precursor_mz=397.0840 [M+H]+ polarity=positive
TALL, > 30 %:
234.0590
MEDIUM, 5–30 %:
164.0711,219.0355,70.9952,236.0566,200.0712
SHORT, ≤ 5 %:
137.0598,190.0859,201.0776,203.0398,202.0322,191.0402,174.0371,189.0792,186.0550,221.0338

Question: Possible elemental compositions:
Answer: C18H15F3N2O3S (+3.0 ppm), C13H23Cl2FO8 (+3.3 ppm), C20H13F5O3 (-4.4 ppm), C15H19F2O8P (-4.6 ppm); 219 CHNOPSFCl formulas within 10 ppm
Question: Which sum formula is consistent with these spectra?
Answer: C18H15F3N2O3S
Question: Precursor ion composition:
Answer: C18H16F3N2O3S+
Question: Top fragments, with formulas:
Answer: 202.0322 C11H8NOS+; 137.0598 C8H9O2+
Question: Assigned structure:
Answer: COc1cccc(-c2nc(Cn3cc(C(F)(F)F)ccc3=O)cs2)c1OC
Question: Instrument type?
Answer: Bruker timsTOF Pro 2
Question: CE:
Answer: 40 eV
Question: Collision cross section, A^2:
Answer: 185.7
